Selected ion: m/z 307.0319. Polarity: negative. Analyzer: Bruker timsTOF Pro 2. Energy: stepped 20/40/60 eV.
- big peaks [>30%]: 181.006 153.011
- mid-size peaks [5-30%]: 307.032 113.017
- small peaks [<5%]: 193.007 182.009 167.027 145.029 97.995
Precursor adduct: [M-H]-
Molecular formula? C14H13ClN2O2S
For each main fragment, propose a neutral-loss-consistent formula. 193.007 C10H6ClO2-; 181.006 C9H6ClO2-; 167.027 C9H8ClO-; 153.011 C8H6ClO-; 113.017 C4H5N2S-
Tentative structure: Cc1cnc(NC(=O)C2COc3ccc(Cl)cc3C2)s1
